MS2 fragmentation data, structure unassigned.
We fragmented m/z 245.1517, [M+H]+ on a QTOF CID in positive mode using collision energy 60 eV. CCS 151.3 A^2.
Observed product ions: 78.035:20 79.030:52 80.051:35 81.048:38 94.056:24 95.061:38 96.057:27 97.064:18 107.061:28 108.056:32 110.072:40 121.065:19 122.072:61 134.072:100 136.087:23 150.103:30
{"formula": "C12H16N6", "smiles": "Cn1cnnc1C1CCCN(c2ncccn2)C1"}
